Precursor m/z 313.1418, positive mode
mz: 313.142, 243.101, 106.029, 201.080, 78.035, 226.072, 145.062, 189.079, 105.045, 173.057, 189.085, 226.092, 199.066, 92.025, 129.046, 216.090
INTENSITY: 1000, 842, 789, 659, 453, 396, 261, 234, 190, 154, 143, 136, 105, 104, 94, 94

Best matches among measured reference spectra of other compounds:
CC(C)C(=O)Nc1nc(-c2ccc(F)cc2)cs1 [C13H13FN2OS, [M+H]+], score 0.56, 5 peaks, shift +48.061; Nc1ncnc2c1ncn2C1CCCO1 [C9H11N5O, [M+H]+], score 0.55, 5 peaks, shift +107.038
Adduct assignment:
[M+H]+
Deduce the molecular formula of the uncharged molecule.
C15H16N6O2
Annotate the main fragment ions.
243.101 C11H11N6O+, 201.080 C10H9N4O+, 106.029 C6H4NO+
Enter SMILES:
CCCc1nc(Cn2cc(NC(=O)c3ccncc3)cn2)no1
Which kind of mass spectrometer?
Bruker timsTOF Pro 2
Energy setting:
20/40/60 eV combined
CCS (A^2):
266.4
